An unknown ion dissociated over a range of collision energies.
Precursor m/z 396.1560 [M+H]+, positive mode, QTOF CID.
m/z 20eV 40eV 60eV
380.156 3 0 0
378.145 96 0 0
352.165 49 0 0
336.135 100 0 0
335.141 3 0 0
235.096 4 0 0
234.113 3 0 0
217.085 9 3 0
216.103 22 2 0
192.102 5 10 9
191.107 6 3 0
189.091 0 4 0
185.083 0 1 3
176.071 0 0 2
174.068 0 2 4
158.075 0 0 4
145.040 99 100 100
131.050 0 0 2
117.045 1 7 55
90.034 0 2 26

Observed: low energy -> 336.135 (C19H18N3O3+) base peak; high energy -> 145.040 (C8H5N2O+) base peak.
Q: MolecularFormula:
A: C21H21N3O5
Q: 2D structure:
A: COc1cc2c(cc1OC)C(CC(=O)O)N(C(=O)c1cccc3cn[nH]c13)CC2
